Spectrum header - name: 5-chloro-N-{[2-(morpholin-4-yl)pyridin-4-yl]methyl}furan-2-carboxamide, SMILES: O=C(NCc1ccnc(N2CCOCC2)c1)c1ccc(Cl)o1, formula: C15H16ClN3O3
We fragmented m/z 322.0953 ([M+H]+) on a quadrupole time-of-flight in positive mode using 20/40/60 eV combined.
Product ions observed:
92.050=0.02 106.065=0.02 107.065=0.02 119.062=0.02 120.069=0.02 121.076=0.05 128.974=0.20 131.061=0.03 132.069=0.09 133.076=0.08 134.083=0.10 148.088=0.09 176.084=0.05 177.100=0.04 278.070=0.16 322.097=1.00
